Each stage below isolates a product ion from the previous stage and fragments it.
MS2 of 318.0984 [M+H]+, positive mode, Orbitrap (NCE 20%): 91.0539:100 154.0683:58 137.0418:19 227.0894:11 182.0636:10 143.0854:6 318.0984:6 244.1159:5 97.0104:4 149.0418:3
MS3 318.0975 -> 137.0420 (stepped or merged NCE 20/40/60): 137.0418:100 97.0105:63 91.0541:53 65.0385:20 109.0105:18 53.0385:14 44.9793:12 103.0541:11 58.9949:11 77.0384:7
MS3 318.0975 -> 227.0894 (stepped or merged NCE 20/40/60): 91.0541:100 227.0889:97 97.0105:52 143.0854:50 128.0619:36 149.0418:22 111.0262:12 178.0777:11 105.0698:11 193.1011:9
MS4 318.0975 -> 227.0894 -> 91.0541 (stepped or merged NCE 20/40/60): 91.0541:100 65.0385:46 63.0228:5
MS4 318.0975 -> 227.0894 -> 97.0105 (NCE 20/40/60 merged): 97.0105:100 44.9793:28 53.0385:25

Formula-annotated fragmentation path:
C17H20NOS2+ -(C9H11NOS)-> C8H9S+
- Give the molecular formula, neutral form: C17H19NOS2
- SMILES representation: O=C(CSCc1ccccc1)NCC1(c2ccsc2)CC1
